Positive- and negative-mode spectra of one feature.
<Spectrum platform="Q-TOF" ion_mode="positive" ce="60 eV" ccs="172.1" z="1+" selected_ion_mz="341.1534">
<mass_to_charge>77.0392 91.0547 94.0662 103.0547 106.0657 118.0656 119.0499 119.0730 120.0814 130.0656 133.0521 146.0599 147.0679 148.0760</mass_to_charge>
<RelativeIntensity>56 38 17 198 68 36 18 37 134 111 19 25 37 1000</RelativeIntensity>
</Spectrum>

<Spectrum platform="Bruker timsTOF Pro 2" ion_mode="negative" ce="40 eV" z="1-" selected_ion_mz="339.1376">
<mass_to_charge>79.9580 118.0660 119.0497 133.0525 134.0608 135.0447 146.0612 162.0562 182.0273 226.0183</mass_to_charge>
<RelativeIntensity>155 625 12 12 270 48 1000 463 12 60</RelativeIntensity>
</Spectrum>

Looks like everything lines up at 340.1461 from 341.1534 as [M+H]+; 340.1449 from 339.1376 as [M-H]- neutral.
formula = C16H24N2O4S
fragments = from the [M-H]- precursor, 162.0562 C9H8NO2-; 146.0612 C9H8NO-; 134.0608 C8H8NO-; 118.0660 C8H8N-; 79.9580 O3S-
smiles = c1cc(CCC(=O)O)cc(NS(=O)(=O)N(C)C2CCCCC2)c1
